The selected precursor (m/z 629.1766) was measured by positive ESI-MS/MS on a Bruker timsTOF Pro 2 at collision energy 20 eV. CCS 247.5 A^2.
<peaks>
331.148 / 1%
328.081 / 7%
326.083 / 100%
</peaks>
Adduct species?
[2M+Na]+
Molecular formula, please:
C16H17NO3S
Number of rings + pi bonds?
9
